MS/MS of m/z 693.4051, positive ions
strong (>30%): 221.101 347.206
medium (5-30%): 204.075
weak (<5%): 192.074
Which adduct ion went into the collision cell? [2M+H]+
Assigned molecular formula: C16H25F3N4O
Can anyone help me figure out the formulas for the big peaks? 221.101 C8H12F3N4+, 204.075 C8H9F3N3+
Structural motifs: amide; trifluoromethyl
Write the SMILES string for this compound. CCCCC(CC)C(=O)NCc1nnc2n1CCC(C(F)(F)F)C2
Proper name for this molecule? 2-ethyl-N-{[7-(trifluoromethyl)-5H,6H,7H,8H-[1,2,4]triazolo[4,3-a]pyridin-3-yl]methyl}hexanamide
Instrument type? Bruker timsTOF Pro 2
CE: 20/40/60 eV combined
CCS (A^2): 247.7
